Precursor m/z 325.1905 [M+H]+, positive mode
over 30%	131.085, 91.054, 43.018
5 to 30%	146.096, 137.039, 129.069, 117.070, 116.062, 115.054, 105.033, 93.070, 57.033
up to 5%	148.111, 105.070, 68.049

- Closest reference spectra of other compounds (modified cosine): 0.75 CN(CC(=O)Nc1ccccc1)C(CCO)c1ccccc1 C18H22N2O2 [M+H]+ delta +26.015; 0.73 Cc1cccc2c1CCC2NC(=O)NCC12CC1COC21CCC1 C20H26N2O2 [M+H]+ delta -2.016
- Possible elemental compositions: C12H28N4O4S (+0.3 ppm), C20H24N2O2 (-1.7 ppm), C13H24N8S (-3.8 ppm), C15H27F3N2S (-4.6 ppm); 13 CHNOPSFCl formulas within 5 ppm
- What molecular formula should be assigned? C20H24N2O2
- Main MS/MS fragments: 131.085 C10H11+, 117.070 C9H9+, 115.054 C9H7+, 91.054 C7H7+, 43.018 C2H3O+
- For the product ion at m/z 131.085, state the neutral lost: C10H14N2O2
- Any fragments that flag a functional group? 91.054 = benzyl/tropylium
- What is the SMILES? CC(O)c1ccc(CNC(=O)N2CCC(c3ccccc3)C2)cc1
- Instrument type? Orbitrap ID-X
- Which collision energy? NCE 60%
